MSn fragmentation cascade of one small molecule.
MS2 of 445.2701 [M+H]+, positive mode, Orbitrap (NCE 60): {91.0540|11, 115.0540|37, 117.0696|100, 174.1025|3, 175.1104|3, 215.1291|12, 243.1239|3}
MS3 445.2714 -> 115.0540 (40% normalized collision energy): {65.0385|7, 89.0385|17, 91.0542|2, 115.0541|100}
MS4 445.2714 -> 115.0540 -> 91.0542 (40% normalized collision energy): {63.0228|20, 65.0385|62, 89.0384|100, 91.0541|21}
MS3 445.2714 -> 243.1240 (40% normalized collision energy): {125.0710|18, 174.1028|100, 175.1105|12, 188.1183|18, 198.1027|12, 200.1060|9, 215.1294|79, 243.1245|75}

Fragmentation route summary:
C26H33N6O+ -(C17H26N6O)-> C9H7+ -(C2)-> C7H7+
C26H33N6O+ -(C13H18N2)-> C13H15N4O+
{"formula": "C26H32N6O", "smiles": "Cc1cc(C)nc(-n2nc(C)c(CC(=O)N3CCN(CC=Cc4ccccc4)CC3)c2C)n1"}
